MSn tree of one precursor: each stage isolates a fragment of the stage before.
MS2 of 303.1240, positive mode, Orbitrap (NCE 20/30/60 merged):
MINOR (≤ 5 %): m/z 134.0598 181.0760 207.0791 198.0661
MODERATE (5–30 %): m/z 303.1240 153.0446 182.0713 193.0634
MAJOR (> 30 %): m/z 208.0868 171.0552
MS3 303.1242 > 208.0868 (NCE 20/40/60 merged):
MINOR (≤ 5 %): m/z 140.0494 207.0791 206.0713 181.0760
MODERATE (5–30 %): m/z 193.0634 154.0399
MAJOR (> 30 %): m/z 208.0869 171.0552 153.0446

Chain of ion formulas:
C18H15N4O+ -(C5H5NO)-> C13H10N3+
- What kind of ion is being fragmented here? [M+H]+
- Give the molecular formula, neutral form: C18H14N4O
- Structure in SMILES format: N#Cc1cc(N2CC(Oc3ccncc3)C2)nc2ccccc12
